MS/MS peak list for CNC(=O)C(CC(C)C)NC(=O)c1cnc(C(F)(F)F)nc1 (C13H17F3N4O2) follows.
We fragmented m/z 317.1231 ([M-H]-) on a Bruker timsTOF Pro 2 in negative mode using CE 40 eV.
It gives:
mz,intensity,formula
147.018,100,C5H2F3N2-
112.028,80,C4H4N2O2-
169.098,45,C8H13N2O2-
186.029,7,C7H3F3N3-
260.050,4,
CCS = 180.7
